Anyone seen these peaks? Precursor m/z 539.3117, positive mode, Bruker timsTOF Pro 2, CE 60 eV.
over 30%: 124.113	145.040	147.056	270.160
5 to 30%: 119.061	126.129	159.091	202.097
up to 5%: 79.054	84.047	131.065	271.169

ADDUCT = [2M+H]+
NEUTRAL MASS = 269.1528
FORMULA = C16H19N3O
SMILES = C=CCN(C(=O)c1c[nH]c2ncccc12)C1CCCC1
NAME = N-cyclopentyl-N-(prop-2-en-1-yl)-1H-pyrrolo[2,3-b]pyridine-3-carboxamide
